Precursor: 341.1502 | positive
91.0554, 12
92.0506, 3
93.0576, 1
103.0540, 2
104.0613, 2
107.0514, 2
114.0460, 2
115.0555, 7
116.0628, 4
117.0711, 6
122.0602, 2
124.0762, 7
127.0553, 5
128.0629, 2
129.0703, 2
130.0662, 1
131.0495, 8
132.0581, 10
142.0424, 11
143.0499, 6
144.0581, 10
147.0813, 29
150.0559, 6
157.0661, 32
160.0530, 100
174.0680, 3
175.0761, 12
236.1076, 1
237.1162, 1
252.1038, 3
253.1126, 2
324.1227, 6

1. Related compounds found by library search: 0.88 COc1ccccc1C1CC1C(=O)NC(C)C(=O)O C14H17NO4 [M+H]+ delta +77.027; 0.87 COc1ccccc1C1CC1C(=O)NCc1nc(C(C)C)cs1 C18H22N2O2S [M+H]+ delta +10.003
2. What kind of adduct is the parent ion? [M+H]+
3. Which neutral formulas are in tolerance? C11H22ClFN6O3 (+1.0 ppm), C19H20N2O4 (+1.8 ppm), C11H21F5N2O4 (+2.3 ppm), C13H21N6O3P (+4.8 ppm), C14H29ClN2OS2 (+5.7 ppm); 60 CHNOPSFCl formulas within 10 ppm
4. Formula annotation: C19H20N2O4
5. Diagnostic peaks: 91.0554 = benzyl/tropylium
6. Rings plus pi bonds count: 11
7. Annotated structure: O=C(Nc1cc(C(N)=O)ccc1OC)C1CC1c1ccc(OC)cc1
8. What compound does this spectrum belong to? 4-methoxy-3-[2-(4-methoxyphenyl)cyclopropaneamido]benzamide
9. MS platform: Bruker timsTOF Pro 2
10. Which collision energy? 40 eV
11. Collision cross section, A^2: 214.3
